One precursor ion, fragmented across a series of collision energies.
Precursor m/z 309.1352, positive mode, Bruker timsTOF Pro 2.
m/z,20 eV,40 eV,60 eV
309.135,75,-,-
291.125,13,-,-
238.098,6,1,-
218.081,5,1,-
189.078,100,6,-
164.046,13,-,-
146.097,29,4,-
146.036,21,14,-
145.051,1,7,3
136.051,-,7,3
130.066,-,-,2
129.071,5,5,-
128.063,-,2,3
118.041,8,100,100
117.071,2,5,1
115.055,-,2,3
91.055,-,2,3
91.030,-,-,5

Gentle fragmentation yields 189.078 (C9H9N4O+) as the main ion, while stronger fragmentation makes 118.041 (C6H4N3+) the main ion.
{"adduct": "[M+H]+", "fragments": "291.125 C17H15N4O+, 189.078 C9H9N4O+, 146.097 C10H12N+, 146.036 C7H4N3O+, 118.041 C6H4N3+", "formula": "C17H16N4O2", "smiles": "O=C(c1ccc2nc[nH]c2n1)N1CCOC(c2ccccc2)C1"}
